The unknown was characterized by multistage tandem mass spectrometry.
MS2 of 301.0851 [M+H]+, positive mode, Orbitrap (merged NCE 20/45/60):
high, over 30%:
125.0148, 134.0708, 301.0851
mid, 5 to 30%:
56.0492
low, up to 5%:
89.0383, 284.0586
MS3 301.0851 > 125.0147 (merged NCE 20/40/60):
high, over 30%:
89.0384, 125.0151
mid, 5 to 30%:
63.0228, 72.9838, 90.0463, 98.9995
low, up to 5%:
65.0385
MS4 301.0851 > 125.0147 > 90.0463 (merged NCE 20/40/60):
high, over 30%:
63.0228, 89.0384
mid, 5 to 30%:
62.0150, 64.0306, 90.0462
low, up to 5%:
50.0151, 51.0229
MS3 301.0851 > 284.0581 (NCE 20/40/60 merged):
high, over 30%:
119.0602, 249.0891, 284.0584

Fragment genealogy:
C15H14ClN4O+ -(C8H8N4O)-> C7H6Cl+ -(Cl)-> C7H6+
C15H14ClN4O+ -(H3N)-> C15H11ClN3O+
{"formula": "C15H13ClN4O", "smiles": "Cc1cn2nc(C(=O)NCc3ccccc3Cl)ccc2n1"}
